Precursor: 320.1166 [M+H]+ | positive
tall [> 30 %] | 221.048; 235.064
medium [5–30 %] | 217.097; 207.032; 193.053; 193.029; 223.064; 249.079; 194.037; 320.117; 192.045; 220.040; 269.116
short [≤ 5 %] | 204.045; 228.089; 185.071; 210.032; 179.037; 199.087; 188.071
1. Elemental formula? C16H18ClN3O2
2. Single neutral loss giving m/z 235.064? C4H7NO
3. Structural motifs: amide, methoxy, benzene ring, pyridine, aryl chloride
4. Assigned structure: COc1ccc2ncc(Cl)c(N(C)CC(=O)NC3CC3)c2c1
5. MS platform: Orbitrap ID-X
6. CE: 45% (normalized)
